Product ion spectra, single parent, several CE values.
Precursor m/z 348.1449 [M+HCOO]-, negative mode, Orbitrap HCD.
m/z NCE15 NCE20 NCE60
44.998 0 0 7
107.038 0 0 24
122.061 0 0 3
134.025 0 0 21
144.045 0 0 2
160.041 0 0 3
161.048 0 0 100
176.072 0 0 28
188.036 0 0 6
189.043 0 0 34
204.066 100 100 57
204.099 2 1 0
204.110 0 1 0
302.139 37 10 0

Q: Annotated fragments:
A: 302.139 C17H20NO4-, 189.043 C10H7NO3-, 176.072 C10H10NO2-, 161.048 C9H7NO2-, 134.025 C7H4NO2-, 107.038 C6H5NO-
Q: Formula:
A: C17H21NO4
Q: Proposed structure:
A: COc1ccc(NC(=O)C2CC(=O)OC23CCCCC3)cc1
Q: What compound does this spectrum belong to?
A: N-(4-methoxyphenyl)-2-oxo-1-oxaspiro[4.5]decane-4-carboxamide
